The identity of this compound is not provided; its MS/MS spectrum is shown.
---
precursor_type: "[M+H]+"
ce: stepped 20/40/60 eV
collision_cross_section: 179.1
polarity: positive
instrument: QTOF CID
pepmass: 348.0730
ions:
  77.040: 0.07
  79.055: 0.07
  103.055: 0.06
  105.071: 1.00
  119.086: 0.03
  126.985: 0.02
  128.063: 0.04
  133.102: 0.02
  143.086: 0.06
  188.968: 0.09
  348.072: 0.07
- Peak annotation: 188.968 C6H5O3S2+; 143.086 C11H11+; 128.063 C10H8+; 105.071 C8H9+; 103.055 C8H7+; 79.055 C6H7+; 77.040 C6H5+
- Neutral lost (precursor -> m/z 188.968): C11H13N
- Do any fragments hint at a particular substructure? 77.040 = phenyl
- Molecular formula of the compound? C17H17NO3S2
- Write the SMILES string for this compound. C#CCN(Cc1ccc(C)cc1)C(=O)c1sccc1S(C)(=O)=O
- Identify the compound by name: 3-methanesulfonyl-N-[(4-methylphenyl)methyl]-N-(prop-2-yn-1-yl)thiophene-2-carboxamide
